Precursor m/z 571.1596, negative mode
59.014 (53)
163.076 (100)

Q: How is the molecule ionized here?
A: [M+Cl]-
Q: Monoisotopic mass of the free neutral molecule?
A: 536.1894
Q: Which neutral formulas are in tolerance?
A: C23H38ClF4O3PS (-0.4 ppm), C26H32O12 (+1.5 ppm), C15H34ClFN10O4S2 (+4.4 ppm), C14H31Cl2F5N10O2 (-5.0 ppm); 249 CHNOPSFCl formulas within 5 ppm
Q: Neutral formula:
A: C26H32O12
Q: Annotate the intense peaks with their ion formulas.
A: 163.076 C10H11O2-, 59.014 C2H3O2-
Q: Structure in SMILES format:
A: CC(=O)OC(C)C(O)(Cc1ccc(O)cc1)C(=O)OCc1ccc(OC2OC(CO)C(O)C(O)C2O)cc1
Q: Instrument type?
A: Orbitrap ID-X
Q: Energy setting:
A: 60% (normalized)
